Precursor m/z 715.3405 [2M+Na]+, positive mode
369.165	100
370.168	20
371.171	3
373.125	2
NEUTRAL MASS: 346.1753
FORMULA: C16H22N6O3
FRAGMENTS: 369.165 C16H22N6NaO3+
INSTRUMENT: Bruker timsTOF Pro 2
COLLISION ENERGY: 40 eV
CCS: 260.7
